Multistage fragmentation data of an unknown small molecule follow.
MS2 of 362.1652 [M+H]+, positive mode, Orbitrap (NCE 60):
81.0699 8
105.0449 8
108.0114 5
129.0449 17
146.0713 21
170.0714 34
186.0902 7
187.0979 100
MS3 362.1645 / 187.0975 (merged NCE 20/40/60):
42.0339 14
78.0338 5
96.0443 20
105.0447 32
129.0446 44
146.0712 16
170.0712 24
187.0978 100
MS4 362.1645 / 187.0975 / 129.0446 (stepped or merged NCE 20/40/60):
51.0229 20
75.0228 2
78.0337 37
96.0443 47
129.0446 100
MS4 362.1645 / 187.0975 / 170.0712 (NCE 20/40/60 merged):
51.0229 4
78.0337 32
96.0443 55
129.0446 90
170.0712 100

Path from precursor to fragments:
C17H24N5O2S+, minus C7H13NO2S gives C10H11N4+, minus C2H6N2 gives C8H5N2+
C17H24N5O2S+, minus C7H13NO2S gives C10H11N4+, minus H3N gives C10H8N3+
1. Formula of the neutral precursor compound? C17H23N5O2S
2. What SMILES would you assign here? Cc1nc(NC2CCCC2CNS(C)(=O)=O)cc(-c2ccccn2)n1
